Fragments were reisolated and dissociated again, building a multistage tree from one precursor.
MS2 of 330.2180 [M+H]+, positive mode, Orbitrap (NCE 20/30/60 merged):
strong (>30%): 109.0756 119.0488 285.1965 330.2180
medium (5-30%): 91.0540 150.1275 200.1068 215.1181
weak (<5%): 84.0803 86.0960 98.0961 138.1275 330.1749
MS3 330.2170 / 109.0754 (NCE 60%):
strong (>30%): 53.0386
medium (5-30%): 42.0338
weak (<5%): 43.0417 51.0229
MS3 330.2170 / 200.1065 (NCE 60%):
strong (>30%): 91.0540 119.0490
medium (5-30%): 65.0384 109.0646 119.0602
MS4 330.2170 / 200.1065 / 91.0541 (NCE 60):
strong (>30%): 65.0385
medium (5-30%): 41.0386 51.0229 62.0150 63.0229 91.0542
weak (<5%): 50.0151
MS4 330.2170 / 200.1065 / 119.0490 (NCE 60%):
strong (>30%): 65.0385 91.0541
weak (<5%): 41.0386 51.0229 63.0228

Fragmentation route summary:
C19H28N3O2+, minus C13H19NO2 gives C6H9N2+
C19H28N3O2+, minus C6H14N2O gives C13H14NO+, minus C6H7NO gives C7H7+
C19H28N3O2+, minus C6H14N2O gives C13H14NO+, minus C5H7N gives C8H7O+
formula	C19H27N3O2
smiles	Cc1ccc(C(=O)N2CCC(C(N)=O)(N3CCCCC3)CC2)cc1
